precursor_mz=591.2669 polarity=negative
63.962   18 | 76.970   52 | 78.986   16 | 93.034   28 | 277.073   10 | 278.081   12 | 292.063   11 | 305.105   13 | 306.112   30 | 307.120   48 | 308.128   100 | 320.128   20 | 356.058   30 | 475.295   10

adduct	[M+Cl]-
formula	C31H44N2O5S
fragments	356.058 C18H14NO5S-, 93.034 C6H5O-, 76.970 CHO2S-
smiles	CCCCc1oc2ccc(NS(C)(=O)=O)cc2c1C(=O)c1ccc(OCCCN(CCCC)CCCC)cc1
name	Dronedarone
instrument	Orbitrap ID-X
collision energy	NCE 60%
